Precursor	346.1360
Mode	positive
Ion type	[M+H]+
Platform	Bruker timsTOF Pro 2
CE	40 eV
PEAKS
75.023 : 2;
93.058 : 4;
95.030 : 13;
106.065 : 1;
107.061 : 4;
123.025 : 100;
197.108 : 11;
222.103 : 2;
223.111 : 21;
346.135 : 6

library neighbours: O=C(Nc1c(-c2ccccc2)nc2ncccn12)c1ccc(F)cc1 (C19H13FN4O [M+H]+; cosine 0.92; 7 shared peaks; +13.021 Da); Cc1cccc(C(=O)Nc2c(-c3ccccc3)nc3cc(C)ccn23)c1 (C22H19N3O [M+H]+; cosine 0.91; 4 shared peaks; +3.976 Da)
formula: C21H16FN3O
rdbe: 15
groups: amide, benzene ring, pyridine, imidazole, aryl fluoride
smiles: Cc1cccn2c(NC(=O)c3ccc(F)cc3)c(-c3ccccc3)nc12
